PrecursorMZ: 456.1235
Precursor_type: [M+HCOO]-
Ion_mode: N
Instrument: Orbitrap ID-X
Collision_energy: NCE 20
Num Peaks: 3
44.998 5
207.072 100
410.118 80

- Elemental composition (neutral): C21H21N3O4S
- Give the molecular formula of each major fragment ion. 410.118 C21H20N3O4S-; 207.072 C11H13NOS-; 44.998 CHO2-
- Characteristic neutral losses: CH2O2 (formic acid from the adduct) to 410.118
- In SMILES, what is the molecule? CCCCC(=O)Nc1ccc(SCc2nnc(-c3ccc4c(c3)OCO4)o2)cc1
- What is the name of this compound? N-[4-({[5-(2H-1,3-BENZODIOXOL-5-YL)-1,3,4-OXADIAZOL-2-YL]METHYL}SULFANYL)PHENYL]PENTANAMIDE
